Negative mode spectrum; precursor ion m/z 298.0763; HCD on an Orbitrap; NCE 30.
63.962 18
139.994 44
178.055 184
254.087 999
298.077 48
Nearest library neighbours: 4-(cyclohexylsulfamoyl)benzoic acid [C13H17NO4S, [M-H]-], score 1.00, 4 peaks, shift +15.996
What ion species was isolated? [M-H]-
Which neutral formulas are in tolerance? C12H15FN3O3P (+0.2 ppm), C13H17NO5S (+2.8 ppm), C11H19F2NO2S2 (+3.5 ppm), C7H15F5N3O2P (+4.6 ppm); 17 CHNOPSFCl formulas within 5 ppm
What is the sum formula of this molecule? C13H17NO5S
Fragment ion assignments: 254.087 C12H16NO3S-; 178.055 C6H12NO3S-; 139.994 C6H4O2S-
Output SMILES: O=C(O)c1ccc(S(=O)(=O)NCC2CCOCC2)cc1
